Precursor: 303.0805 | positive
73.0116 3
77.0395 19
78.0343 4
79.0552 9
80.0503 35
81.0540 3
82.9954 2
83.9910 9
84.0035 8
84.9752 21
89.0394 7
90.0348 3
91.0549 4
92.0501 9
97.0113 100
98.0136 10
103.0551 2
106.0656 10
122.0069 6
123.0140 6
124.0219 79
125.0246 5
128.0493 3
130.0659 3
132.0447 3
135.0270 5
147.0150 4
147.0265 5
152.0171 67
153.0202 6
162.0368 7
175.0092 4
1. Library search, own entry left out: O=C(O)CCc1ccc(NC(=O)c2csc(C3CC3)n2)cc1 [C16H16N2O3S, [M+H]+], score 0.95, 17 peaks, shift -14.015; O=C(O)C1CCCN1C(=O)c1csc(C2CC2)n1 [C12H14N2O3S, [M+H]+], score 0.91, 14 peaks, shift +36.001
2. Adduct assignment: [M+H]+
3. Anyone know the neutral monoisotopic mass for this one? 302.0725
4. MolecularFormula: C15H14N2O3S
5. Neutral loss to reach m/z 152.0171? C8H9NO2
6. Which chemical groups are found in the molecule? carboxylic acid; amide; benzene ring; thiazole
7. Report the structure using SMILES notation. O=C(O)Cc1cccc(NC(=O)c2csc(C3CC3)n2)c1
8. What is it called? 2-[3-(2-cyclopropyl-1,3-thiazole-4-amido)phenyl]acetic acid
9. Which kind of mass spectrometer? Bruker timsTOF Pro 2
10. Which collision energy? 60 eV
11. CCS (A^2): 168.0
